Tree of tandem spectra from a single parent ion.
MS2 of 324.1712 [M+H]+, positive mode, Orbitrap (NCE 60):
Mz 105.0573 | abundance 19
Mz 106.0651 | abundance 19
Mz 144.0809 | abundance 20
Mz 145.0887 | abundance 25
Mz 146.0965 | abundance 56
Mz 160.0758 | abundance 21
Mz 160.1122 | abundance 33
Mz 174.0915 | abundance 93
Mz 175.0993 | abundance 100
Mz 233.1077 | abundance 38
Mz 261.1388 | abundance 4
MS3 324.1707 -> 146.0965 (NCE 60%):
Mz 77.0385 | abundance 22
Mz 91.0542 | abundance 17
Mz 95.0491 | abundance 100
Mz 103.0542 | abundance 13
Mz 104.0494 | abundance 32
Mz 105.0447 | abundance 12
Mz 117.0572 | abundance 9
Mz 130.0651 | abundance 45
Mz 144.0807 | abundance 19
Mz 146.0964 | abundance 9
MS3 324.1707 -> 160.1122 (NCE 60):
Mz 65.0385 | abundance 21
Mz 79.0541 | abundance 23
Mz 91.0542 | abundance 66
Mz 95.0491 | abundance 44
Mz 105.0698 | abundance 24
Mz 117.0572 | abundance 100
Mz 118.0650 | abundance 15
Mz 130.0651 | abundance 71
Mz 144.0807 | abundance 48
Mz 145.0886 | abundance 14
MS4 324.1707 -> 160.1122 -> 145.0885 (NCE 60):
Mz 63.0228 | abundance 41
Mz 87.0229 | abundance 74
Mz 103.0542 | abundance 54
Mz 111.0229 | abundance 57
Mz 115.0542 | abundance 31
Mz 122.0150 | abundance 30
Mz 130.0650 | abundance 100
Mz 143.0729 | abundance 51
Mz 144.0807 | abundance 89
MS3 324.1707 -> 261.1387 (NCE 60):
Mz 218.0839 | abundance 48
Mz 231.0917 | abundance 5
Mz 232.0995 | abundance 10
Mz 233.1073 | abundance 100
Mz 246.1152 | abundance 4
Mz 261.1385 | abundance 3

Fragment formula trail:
C19H22N3O2+ -(C9H10N2O2)-> C10H12N+
C19H22N3O2+ -(C8H8N2O2)-> C11H14N+ -(CH3)-> C10H11N+
C19H22N3O2+ -(CH5NO2)-> C18H17N2+
Formula: C19H21N3O2
Smiles: Cc1ccc(NC2CCCN(c3ccccc3)C2=O)cc1C(N)=O
